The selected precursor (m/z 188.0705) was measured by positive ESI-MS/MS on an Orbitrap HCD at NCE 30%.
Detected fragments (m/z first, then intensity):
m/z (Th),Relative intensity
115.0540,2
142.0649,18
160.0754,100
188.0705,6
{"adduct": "[M+H]+", "candidate_formulas": "C11H9NO2 (-0.6 ppm), C6H10ClN5 (+4.0 ppm)", "formula": "C11H9NO2", "precursor_ion": "C11H10NO2+", "class": "Organoheterocyclic compounds > Quinolines and derivatives", "smiles": "Cc1cc(C(=O)O)nc2ccccc12", "name": "4-methylquinoline-2-carboxylic acid"}
